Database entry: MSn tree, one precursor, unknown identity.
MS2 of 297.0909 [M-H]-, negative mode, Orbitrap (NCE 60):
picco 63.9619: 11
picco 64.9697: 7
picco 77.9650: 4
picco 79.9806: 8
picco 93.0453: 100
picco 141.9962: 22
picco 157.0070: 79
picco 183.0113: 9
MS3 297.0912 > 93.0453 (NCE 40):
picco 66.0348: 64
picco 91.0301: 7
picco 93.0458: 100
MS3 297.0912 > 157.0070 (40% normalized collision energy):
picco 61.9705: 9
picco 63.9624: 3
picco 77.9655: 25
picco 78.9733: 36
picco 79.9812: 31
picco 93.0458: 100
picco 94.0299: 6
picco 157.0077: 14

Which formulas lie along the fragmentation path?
C13H17N2O4S- -(C8H12O2)-> C5H5N2O2S-
Neutral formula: C13H18N2O4S. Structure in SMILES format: O=C(O)C1CCC(CNS(=O)(=O)c2cccnc2)CC1.
